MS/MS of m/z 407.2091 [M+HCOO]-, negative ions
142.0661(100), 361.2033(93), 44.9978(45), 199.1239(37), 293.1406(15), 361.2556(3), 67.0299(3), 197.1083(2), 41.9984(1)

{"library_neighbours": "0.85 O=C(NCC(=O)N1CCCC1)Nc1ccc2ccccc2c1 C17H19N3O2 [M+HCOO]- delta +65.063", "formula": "C22H26N4O", "smiles": "O=C(c1ccnn1C1CCCC1)N1CCC(c2c[nH]c3ccccc23)CC1", "instrument": "Orbitrap ID-X, MSn scans merged into one pseudo-MS2", "collision_energy": "merged NCE 15/20/40/60"}
